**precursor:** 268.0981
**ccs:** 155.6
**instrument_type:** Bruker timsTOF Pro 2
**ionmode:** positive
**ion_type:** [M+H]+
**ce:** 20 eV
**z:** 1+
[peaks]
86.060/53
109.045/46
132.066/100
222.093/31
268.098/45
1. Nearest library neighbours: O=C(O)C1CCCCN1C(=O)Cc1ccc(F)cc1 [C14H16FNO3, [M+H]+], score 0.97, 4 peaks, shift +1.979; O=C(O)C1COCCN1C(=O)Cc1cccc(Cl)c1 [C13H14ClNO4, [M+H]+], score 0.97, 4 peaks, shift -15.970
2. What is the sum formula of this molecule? C13H14FNO4
3. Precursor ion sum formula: C13H15FNO4+
4. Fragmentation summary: 222.093 C12H13FNO2+, 132.066 C5H10NO3+, 109.045 C7H6F+, 86.060 C4H8NO+
5. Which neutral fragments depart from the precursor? CH2O2 (formic acid (or H2O + CO)) to 222.093
6. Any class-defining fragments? 109.045 = fluorobenzyl
7. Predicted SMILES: O=C(O)C1CN(C(=O)Cc2cccc(F)c2)CCO1
